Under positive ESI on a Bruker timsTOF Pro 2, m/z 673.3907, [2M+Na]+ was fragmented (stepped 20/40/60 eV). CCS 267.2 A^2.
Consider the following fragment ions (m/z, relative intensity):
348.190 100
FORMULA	C16H27N3O4
